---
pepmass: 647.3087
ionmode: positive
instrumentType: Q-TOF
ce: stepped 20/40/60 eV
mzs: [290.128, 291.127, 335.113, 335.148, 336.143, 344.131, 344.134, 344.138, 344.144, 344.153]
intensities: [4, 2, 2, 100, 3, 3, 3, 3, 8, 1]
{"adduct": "[2M+Na]+", "formula": "C17H20N4O2", "fragments": "335.148 C17H20N4NaO2+"}
